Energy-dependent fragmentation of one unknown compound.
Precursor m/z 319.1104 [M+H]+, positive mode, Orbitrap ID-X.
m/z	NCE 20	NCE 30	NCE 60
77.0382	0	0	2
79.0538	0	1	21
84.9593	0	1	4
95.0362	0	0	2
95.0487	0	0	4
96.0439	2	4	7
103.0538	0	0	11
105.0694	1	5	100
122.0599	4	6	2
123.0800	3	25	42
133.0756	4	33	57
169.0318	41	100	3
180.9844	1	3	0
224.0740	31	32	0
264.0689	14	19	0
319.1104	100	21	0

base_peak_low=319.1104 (C16H19N2O3S+); base_peak_high=105.0694 (C8H9+)
Determine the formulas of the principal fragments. 224.0740 C11H14NO2S+, 169.0318 C8H9O2S+, 133.0756 C8H9N2+, 105.0694 C8H9+, 103.0538 C8H7+. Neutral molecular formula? C16H18N2O3S. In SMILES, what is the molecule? Cc1ccc(S(=O)(=O)N2CC(Oc3cccnc3)C2)cc1C.
